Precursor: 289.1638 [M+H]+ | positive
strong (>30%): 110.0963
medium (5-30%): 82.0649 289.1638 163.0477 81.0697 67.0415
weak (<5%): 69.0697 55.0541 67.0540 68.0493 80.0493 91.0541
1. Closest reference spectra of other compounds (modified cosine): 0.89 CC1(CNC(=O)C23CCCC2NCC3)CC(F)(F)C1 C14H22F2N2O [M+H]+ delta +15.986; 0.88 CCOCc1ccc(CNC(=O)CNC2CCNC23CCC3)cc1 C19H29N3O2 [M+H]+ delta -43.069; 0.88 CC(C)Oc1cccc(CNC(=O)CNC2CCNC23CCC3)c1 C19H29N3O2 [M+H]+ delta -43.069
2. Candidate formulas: C13H19F3N4 (+1.2 ppm), C8H17FN10O (-1.9 ppm), C11H16N10 (+2.0 ppm), C15H25FO2S (+2.1 ppm), C10H20F4N4O (-2.8 ppm); 7 CHNOPSFCl formulas within 5 ppm
3. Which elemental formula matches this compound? C13H19F3N4
4. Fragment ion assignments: 163.0477 C6H6F3N2+; 110.0963 C7H12N+; 82.0649 C5H8N+; 81.0697 C6H9+; 69.0697 C5H9+; 67.0415 C4H5N+; 55.0541 C4H7+
5. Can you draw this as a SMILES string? Cn1nc(C(F)(F)F)cc1CNC1CCNC12CCC2
6. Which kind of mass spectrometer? Orbitrap ID-X, MSn scans merged into one pseudo-MS2
7. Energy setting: NCE 20/30/40/60 merged
